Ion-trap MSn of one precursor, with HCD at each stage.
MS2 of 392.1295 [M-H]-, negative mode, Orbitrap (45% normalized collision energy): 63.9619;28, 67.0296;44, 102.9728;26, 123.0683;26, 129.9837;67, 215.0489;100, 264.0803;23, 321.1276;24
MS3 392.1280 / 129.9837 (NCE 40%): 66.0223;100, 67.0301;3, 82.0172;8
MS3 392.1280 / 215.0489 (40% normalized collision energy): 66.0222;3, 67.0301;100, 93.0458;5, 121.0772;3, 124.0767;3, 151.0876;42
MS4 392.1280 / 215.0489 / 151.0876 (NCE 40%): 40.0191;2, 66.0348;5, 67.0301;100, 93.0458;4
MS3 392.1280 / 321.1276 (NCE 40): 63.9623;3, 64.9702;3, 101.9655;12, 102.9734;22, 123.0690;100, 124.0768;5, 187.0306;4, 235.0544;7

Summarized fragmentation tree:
C18H22N3O5S-, minus C15H20NO3 gives C3H2N2O2S-
C18H22N3O5S-, minus C10H11NO2 gives C8H11N2O3S-, minus O2S gives C8H11N2O-
1. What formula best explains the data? C18H23N3O5S
2. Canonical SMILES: CN(c1cccc(CCC(=O)O)c1)S(=O)(=O)c1cnn(C2CCOCC2)c1
